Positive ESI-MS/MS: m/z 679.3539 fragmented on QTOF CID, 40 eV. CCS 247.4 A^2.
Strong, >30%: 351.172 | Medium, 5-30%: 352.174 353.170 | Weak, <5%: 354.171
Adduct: [2M+Na]+
Neutral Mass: 328.1821
Formula: C16H28N2O3S
Precursor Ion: C32H56N4NaO6S2+
